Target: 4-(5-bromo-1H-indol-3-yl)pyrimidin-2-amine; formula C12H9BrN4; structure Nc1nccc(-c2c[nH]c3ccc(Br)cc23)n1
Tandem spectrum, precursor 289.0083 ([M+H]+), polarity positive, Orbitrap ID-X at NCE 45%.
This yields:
# 30-100%
210.0900
# 5-30%
169.0760 209.0822 289.0086
